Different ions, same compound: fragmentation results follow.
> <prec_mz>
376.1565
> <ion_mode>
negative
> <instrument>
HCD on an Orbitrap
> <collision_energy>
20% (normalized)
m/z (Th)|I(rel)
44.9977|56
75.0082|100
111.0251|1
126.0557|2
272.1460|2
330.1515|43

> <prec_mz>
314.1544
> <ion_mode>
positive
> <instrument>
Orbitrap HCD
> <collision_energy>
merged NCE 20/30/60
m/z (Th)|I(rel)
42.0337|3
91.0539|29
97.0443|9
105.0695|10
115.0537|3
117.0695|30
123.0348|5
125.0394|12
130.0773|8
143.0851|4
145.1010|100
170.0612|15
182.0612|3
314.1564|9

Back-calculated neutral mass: 331.1583 from 376.1565 as [M+HCOO]-; 331.1577 from 314.1544 as [M+H-H2O]+.
Formula	C19H22FNO3
Fragments	from the [M+H-H2O]+ precursor, 170.0612 C8H9FNO2+, 145.1010 C11H13+, 125.0394 C7H6FO+, 117.0695 C9H9+, 91.0539 C7H7+
Smiles	CC(O)(CCc1ccccc1)CNC(=O)COc1ccc(F)cc1
